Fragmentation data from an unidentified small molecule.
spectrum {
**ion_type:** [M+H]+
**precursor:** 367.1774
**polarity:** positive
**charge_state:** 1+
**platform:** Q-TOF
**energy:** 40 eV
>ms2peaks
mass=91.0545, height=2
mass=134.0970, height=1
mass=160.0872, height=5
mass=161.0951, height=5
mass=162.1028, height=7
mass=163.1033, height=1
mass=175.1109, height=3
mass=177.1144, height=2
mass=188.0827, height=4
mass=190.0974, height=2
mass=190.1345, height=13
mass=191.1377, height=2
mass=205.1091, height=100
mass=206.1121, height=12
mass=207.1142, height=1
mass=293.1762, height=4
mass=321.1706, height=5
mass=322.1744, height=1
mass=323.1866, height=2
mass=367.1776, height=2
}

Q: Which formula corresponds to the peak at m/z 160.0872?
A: C9H10N3+
Q: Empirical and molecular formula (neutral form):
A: C20H22N4O3
Q: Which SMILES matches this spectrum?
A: CCC(NC(=O)c1cc(C)nc2c1c(C)nn2C)(C(=O)O)c1ccccc1
